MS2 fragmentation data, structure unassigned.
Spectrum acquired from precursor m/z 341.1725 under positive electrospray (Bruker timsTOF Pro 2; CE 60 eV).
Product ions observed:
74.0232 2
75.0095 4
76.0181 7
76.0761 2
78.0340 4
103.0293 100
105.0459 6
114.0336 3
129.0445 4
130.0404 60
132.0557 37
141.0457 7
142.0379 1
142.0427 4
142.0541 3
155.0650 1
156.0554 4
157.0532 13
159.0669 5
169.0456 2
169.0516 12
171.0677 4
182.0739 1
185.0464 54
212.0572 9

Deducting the [M+H]+ adduct from the precursor gives 341.1725 - 1.0073 = 340.1652 Da.
Tolerance 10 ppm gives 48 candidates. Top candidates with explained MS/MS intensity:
C17H20N6O2 +1.3 ppm, 98%
C14H21FN6O3 -2.0 ppm, 73%
C15H25N4O3P -3.5 ppm, 75%
C12H21ClN10 +3.8 ppm, 72%
The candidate C17H20N6O2 wins on explained fragment intensity; error +1.3 ppm, RDBE 11.
Assign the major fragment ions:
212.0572 C10H6N5O+, loss of C7H15NO
185.0464 C9H5N4O+, loss of C8H16N2O
169.0516 C9H5N4+, loss of C8H16N2O2
159.0669 C8H7N4+, loss of C9H14N2O2
157.0532 C8H5N4+, loss of C9H16N2O2
142.0427 C8H4N3+, loss of C9H17N3O2
105.0459 C6H5N2+, loss of C11H16N4O2
103.0293 C6H3N2+, loss of C11H18N4O2
76.0181 C5H2N+, loss of C12H19N5O2
Fragment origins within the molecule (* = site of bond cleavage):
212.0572 *C(=O)Nc1cnn(-c2ncccc2C#N)c1
185.0464 *C(=O)Nc1cnn(-c2ncccc2*)c1
169.0516 *c1cnn(-c2ncccc2C#N)c1
159.0669 *Nc1cnn(-c2ncccc2*)c1
Taken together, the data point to 1-[1-(3-cyanopyridin-2-yl)-1H-pyrazol-4-yl]-3-cyclobutyl-3-(3-hydroxypropyl)urea (C17H20N6O2; N#Cc1cccnc1-n1cc(NC(=O)N(CCCO)C2CCC2)cn1).
